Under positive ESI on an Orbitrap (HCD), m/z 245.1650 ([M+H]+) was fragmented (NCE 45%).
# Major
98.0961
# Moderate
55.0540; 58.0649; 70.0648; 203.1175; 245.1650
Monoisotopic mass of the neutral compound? 244.1576. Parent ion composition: C15H21N2O+. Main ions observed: 203.1175 C12H15N2O+; 98.0961 C6H12N+; 70.0648 C4H8N+; 58.0649 C3H8N+; 55.0540 C4H7+. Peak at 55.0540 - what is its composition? C4H7+. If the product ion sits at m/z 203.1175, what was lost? C3H6. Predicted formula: C15H20N2O. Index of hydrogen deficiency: 7. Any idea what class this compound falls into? Alkaloids and derivatives > Lupin alkaloids. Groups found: tertiary amine, pyridine, piperidine. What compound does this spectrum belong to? Rhombifoline. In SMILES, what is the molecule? C=CCCN1CC2CC(C1)c1cccc(=O)n1C2.
